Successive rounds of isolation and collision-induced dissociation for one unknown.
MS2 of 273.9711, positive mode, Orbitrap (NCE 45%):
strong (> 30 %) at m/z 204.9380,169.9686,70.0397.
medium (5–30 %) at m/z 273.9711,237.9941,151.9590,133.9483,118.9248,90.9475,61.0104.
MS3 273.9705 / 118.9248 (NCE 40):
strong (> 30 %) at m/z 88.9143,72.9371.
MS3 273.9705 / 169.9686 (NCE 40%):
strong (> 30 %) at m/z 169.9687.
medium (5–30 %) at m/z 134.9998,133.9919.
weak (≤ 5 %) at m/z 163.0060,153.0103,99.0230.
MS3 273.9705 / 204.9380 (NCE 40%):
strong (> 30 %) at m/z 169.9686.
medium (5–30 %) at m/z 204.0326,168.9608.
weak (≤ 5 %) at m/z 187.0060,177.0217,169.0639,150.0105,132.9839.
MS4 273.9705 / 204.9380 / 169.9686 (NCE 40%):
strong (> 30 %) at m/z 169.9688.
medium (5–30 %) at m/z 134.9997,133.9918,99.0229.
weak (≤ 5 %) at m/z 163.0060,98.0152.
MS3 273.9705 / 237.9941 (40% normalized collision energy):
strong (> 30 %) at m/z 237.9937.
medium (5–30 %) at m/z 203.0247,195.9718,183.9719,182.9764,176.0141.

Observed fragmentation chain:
C10H7Cl3N3+, minus C2H3ClN3 gives C8H4Cl2+
C10H7Cl3N3+, minus C2H3N3 gives C8H4Cl3+, minus Cl gives C8H4Cl2+
C10H7Cl3N3+, minus ClH gives C10H6Cl2N3+
ADDUCT	[M+H]+
FORMULA	C10H6Cl3N3
CLASS	Halobenzenes
SMILES	ClC(=Cn1cncn1)c1ccc(Cl)cc1Cl
NAME	Loreclezole
